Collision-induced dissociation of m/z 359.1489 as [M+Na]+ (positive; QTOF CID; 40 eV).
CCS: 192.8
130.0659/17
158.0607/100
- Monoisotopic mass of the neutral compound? 336.1586
- Identify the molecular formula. C19H20N4O2
- Note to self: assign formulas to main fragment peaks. 158.0607 C10H8NO+; 130.0659 C9H8N+
- What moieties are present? amide; benzene ring; indole; pyrrolidine
- Can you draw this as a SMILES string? c1ccc2c(ccn2C)c1C(=O)N1CCCC1c1noc(C2CC2)n1
